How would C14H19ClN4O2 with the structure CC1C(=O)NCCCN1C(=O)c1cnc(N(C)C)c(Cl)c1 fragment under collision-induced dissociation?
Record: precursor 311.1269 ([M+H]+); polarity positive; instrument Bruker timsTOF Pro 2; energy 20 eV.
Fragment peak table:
>30%: m/z 183.033
5-30%: m/z 240.090 283.132 311.127
<5%: m/z 127.087
CCS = 173.8
